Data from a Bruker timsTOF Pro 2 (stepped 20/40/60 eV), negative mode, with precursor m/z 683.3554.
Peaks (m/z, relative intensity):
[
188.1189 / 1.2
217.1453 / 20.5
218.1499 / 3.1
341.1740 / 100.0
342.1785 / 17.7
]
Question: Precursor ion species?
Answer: [2M-H]-
Question: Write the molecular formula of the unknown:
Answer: C17H22N6O2
Question: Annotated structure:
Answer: Cn1c(C(=O)N2CC(c3nc(C4CC4)n[nH]3)C(C3CC3)C2)c[nH]c1=O
